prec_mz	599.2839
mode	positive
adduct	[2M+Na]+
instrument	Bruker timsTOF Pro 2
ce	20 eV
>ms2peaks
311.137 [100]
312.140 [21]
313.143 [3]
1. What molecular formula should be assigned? C16H20N2O3
